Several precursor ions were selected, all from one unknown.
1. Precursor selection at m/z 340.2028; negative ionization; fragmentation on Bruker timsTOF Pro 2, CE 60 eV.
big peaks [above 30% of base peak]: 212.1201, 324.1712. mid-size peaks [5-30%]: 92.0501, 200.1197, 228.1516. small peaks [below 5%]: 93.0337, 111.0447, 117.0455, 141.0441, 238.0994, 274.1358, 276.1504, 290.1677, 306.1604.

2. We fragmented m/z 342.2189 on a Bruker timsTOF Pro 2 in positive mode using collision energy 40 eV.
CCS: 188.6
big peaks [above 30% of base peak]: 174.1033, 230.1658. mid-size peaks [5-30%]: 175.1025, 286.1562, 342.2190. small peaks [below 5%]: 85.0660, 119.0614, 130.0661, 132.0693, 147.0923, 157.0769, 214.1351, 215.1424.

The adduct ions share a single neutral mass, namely 341.2101 from 340.2028 as [M-H]-, 341.2116 from 342.2189 as [M+H]+.
Anyone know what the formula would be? C20H27N3O2. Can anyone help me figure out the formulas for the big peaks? from the [M+H]+ precursor, 286.1562 C16H20N3O2+; 230.1658 C14H20N3+; 174.1033 C10H12N3+. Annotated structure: Cc1c(C(C)(C)C)nn(-c2ccccc2)c1NC(=O)C1CCOCC1. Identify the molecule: N-(3-tert-butyl-4-methyl-1-phenyl-1H-pyrazol-5-yl)oxane-4-carboxamide.
